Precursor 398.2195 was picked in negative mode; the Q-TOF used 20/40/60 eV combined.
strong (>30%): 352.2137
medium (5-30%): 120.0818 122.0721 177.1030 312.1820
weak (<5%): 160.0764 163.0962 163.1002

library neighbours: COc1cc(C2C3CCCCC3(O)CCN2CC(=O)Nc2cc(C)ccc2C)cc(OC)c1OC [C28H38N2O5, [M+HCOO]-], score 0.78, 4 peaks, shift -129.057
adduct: [M+HCOO]-
candidate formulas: C20H27N5O (-0.7 ppm), C15H27F4N5 (+2.9 ppm), C14H32ClN5O3 (+5.5 ppm), C16H35NO5S (-6.5 ppm), C14H29F2N5O3 (-7.2 ppm); 21 CHNOPSFCl formulas within 10 ppm
formula: C20H27N5O
precursor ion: C21H28N5O3-
neutral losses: CH2O2 (formic acid from the adduct) to 352.2137
rdbe: 10
name: 2-[3-(4-cyclopropyl-4H-1,2,4-triazol-3-yl)piperidin-1-yl]-N-(3,5-dimethylphenyl)acetamide
smiles: Cc1cc(C)cc(NC(=O)CN2CCCC(c3nncn3C3CC3)C2)c1
